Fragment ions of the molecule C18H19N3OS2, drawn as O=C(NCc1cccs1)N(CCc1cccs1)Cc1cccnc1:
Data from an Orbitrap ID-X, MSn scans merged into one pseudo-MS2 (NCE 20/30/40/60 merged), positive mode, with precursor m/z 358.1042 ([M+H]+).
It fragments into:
- 65.0385=51
- 92.0494=100
- 93.0572=9
- 94.0650=23
- 97.0105=27
- 111.0261=14
- 121.0760=76
- 135.0552=6
- 188.0529=7
- 189.0608=8
- 245.0743=33
- 358.1039=36
